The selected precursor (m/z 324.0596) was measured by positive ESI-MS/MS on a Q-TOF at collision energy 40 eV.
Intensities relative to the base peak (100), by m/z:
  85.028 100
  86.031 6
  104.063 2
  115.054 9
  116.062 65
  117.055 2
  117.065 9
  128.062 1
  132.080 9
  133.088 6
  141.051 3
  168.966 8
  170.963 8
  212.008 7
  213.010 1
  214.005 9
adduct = [M+H]+
neutral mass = 323.0521
precursor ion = C15H19BrNO2+
fragments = 212.008 C9H11BrN+; 168.966 C7H6Br+; 133.088 C9H11N+; 132.080 C9H10N+; 116.062 C9H8+; 115.054 C9H7+; 85.028 C4H5O2+
formula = C15H18BrNO2
rdbe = 7
groups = amide, benzene ring, aryl bromide
name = N-[2-(2-bromophenyl)cyclopropyl]-2-ethoxycyclopropane-1-carboxamide
smiles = CCOC1CC1C(=O)NC1CC1c1ccccc1Br
